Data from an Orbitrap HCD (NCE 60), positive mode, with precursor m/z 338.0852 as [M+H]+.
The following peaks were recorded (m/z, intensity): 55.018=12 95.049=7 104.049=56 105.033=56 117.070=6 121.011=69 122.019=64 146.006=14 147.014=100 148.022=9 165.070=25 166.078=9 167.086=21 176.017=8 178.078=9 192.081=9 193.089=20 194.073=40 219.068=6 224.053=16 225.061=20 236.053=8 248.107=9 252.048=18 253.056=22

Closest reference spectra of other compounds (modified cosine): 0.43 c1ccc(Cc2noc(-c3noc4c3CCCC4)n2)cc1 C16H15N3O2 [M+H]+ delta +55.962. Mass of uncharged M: 337.0773. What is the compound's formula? C19H15NO3S. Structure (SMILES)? O=C1OCCC1Sc1nc(-c2ccccc2)c(-c2ccccc2)o1. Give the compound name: 3-[(4,5-diphenyl-1,3-oxazol-2-yl)sulfanyl]dihydro-2(3H)-furanone.
